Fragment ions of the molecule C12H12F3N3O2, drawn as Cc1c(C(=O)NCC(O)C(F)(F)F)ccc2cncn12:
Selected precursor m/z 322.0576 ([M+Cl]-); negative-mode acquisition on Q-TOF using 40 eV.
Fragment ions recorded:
68.995 | 47 <CF3->; 84.008 | 24; 130.053 | 114 <C8H6N2->; 131.061 | 201 <C8H7N2->; 136.040 | 34; 188.084 | 174; 198.067 | 180 <C11H8N3O->; 216.078 | 1000 <C11H10N3O2->
CCS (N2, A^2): 222.6
